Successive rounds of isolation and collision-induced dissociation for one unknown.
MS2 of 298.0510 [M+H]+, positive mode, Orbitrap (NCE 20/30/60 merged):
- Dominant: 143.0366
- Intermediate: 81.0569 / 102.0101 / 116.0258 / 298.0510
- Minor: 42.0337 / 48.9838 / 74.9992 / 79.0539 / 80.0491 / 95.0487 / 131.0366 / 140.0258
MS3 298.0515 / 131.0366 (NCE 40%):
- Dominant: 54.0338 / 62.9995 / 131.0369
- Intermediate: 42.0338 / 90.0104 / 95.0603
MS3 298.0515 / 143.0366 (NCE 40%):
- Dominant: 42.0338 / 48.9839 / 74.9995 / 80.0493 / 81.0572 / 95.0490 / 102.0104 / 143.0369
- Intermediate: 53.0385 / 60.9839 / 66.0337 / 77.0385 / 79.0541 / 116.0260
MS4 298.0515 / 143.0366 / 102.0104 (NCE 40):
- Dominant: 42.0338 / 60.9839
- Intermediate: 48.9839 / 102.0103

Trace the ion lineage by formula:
C13H14Cl2N3O+, minus C8H6ClNO gives C5H8ClN2+
C13H14Cl2N3O+, minus C7H6ClNO gives C6H8ClN2+, minus C2H3N gives C4H5ClN+
formula	C13H13Cl2N3O
smiles	Cc1nn(CC(=O)Nc2ccccc2Cl)c(C)c1Cl
